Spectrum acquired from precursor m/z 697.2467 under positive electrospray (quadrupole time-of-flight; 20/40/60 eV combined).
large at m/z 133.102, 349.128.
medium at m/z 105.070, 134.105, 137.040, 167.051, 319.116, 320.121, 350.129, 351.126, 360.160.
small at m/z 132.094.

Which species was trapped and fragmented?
[2M+H]+
What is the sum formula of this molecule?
C19H21FO3S
Main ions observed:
319.116 C18H20FO2S+; 167.051 C9H8FO2+; 132.094 C10H12+; 105.070 C8H9+
Candidate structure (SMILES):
CC(C)c1ccc(CS(=O)Cc2cc(F)cc3c2OCOC3)cc1
